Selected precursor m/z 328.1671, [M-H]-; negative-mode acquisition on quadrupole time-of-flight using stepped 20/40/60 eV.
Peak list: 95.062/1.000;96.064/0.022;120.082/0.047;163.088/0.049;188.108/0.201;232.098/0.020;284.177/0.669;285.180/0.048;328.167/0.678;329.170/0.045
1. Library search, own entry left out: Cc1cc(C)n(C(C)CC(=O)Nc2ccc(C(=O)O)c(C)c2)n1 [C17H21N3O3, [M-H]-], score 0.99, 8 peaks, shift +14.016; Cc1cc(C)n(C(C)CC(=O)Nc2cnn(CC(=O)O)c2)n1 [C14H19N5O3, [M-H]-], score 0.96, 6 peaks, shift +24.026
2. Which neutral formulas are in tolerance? C18H23N3O3 (+1.3 ppm), C13H26F3N3OS (-1.5 ppm), C17H28ClNO3 (-4.2 ppm), C12H24N7O2P (+4.5 ppm); 35 CHNOPSFCl formulas within 10 ppm
3. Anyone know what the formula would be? C18H23N3O3
4. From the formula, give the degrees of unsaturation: 9
5. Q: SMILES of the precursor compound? Cc1cc(C)n(C(C)CC(=O)Nc2cc(C(=O)O)c(C)cc2C)n1
